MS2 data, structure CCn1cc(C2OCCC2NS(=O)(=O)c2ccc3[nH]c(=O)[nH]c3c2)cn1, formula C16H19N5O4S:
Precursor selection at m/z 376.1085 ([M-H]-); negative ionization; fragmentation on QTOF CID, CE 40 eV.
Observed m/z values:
132.033;100.0
133.041;74.8 [C7H5N2O-]
147.044;2.6
148.028;31.7
195.995;12.1
376.111;44.5 [C16H18N5O4S-]
